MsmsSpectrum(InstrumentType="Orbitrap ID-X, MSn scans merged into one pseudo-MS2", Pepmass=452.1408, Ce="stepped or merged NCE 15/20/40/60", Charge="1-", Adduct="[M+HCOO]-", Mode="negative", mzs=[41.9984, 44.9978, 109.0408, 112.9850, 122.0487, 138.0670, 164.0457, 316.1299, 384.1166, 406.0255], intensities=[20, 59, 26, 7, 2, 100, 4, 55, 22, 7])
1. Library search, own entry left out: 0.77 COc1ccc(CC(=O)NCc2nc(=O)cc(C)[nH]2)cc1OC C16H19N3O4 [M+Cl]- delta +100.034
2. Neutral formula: C18H22FN5O3S
3. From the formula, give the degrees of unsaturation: 10
4. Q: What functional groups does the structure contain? sulfonamide; benzene ring; morpholine; aryl fluoride
5. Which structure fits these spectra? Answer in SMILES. CN(C1CN(c2ccc(-c3ccc(F)cc3)nn2)C1)S(=O)(=O)N1CCOCC1
